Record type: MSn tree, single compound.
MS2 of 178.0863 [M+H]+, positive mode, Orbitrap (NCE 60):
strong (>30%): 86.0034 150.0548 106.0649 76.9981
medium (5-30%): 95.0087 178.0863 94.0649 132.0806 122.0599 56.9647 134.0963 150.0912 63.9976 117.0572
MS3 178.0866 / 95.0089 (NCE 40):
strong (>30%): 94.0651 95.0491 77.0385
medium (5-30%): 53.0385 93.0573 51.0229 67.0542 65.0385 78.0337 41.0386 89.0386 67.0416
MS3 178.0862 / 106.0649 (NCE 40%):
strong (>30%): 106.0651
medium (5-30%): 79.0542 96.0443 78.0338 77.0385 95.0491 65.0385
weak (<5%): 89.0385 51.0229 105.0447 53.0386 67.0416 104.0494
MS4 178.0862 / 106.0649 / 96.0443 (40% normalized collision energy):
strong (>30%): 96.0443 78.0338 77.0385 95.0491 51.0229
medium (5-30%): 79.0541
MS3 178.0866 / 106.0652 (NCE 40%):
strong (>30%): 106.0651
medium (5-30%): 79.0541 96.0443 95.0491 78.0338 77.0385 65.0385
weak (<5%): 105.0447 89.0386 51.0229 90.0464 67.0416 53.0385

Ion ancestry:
C10H12NO2+, minus C3H4O2 gives C7H8N+
C10H12NO2+, minus C3H4O2 gives C7H8N+
Formula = C10H11NO2
Smiles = c1(C(=O)O)ccnc2c1CCCC2
